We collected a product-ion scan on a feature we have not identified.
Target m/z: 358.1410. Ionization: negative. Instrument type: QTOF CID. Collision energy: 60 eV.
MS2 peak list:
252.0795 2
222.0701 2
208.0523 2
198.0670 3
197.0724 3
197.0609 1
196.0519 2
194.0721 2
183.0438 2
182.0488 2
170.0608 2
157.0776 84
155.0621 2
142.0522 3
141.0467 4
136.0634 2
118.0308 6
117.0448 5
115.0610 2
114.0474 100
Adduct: [M-H]-
Formula: C18H21N3O5
Smiles: COc1ccccc1-c1nn(C)cc1C(=O)N1CCOC(CC(=O)O)C1
